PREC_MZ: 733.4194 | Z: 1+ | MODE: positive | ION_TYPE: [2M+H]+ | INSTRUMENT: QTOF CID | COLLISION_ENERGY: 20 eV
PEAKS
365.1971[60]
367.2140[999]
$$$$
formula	C21H26N4O2
fragments	367.2140 C21H27N4O2+; 365.1971 C21H25N4O2+
